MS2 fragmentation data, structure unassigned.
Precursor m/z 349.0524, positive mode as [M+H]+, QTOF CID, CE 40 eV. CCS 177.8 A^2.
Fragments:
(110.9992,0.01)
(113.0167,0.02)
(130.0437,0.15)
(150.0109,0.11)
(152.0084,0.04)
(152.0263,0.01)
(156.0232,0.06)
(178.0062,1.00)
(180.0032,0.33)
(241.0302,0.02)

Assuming [M+H]+, subtracting the adduct gives 349.0524 - 1.0073 = 348.0451 Da for the neutral.
formula_candidates=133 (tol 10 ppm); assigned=C15H13ClN4O2S; error=+1.0 ppm; rdbe=11
Breaking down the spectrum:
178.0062 C9H5ClNO+, loss of C6H9N3OS
156.0232 C5H6N3OS+, loss of C10H8ClNO
150.0109 C8H5ClN+, loss of C7H9N3O2S
130.0437 C4H8N3S+, loss of C11H6ClNO2
Fragment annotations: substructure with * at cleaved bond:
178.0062 *c1onc(-c2ccccc2Cl)c1*
156.0232 *C(=O)Nc1nnc(CC)s1
130.0437 *Nc1nnc(CC)s1
Verdict: CCc1nnc(NC(=O)c2c(-c3ccccc3Cl)noc2C)s1 (formula C15H13ClN4O2S).
